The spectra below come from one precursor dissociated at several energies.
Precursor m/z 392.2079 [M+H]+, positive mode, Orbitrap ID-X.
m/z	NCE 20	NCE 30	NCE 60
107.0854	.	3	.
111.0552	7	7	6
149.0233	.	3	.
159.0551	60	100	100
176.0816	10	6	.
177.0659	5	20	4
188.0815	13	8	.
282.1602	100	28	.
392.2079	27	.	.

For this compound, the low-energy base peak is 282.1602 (C17H20N3O+) and the high-energy base peak is 159.0551 (C9H7N2O+).
{"formula": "C22H25N5O2", "smiles": "Cc1cnc(OCC23CCCC2CN(C(=O)c2nn(C)c4ccccc24)C3)nc1"}
